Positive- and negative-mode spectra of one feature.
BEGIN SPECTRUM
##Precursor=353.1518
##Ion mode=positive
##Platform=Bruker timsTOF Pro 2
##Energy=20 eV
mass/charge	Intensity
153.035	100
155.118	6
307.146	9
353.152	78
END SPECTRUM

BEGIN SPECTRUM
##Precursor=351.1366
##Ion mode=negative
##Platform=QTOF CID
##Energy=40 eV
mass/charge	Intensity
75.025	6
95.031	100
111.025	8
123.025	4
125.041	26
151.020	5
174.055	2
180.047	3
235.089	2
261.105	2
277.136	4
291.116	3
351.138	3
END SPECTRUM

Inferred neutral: 352.1445 from 353.1518 as [M+H]+; 352.1439 from 351.1366 as [M-H]-
What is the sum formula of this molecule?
C17H21FN2O5
Which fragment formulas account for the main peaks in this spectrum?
from the [M-H]- precursor, 151.020 C8H4FO2-, 125.041 C7H6FO-, 123.025 C7H4FO-, 111.025 C6H4FO-, 95.031 C6H4F-
Structure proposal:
COc1cccc(F)c1C(=O)N1CCN(C2(C(=O)O)CCOC2)CC1
